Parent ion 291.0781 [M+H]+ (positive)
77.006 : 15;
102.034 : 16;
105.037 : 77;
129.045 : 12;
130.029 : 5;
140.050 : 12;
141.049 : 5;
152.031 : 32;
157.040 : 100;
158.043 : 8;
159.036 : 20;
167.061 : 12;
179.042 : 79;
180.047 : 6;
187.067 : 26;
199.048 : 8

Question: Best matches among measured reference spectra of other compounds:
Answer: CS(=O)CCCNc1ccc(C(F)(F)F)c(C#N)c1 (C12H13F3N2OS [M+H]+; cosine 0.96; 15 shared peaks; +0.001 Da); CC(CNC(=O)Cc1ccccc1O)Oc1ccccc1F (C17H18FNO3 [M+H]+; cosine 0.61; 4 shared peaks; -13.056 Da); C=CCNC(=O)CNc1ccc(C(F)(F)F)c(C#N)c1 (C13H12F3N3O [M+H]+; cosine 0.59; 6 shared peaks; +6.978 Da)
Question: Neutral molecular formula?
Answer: C12H13F3N2OS
Question: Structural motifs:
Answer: aniline nitrogen, nitrile, benzene ring, trifluoromethyl
Question: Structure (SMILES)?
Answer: S(C)(=O)CCCNc1cc(C#N)ccc1C(F)(F)F
Question: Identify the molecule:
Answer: 3-[(3-methanesulfinylpropyl)amino]-4-(trifluoromethyl)benzonitrile
Question: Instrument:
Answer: Bruker timsTOF Pro 2
Question: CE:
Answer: 40 eV
Question: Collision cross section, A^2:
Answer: 160.8
